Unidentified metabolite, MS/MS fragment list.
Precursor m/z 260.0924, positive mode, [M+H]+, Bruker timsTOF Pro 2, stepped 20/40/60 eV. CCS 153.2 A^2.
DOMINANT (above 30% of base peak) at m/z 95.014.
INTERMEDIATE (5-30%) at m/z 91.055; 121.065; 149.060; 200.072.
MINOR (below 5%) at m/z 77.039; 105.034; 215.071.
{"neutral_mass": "259.0845", "precursor_ion": "C14H14NO4+", "fragments": "200.072 C12H10NO2+, 149.060 C9H9O2+, 121.065 C8H9O+, 95.014 C5H3O2+, 91.055 C7H7+, 77.039 C6H5+", "diagnostic_ions": "91.055 = benzyl/tropylium; 77.039 = phenyl", "formula": "C14H13NO4", "rdbe": "9", "groups": "ester, amide, methoxy, benzene ring, furan", "smiles": "COC(=O)C(NC(=O)c1ccoc1)c1ccccc1", "name": "methyl 2-[(furan-3-yl)formamido]-2-phenylacetate"}
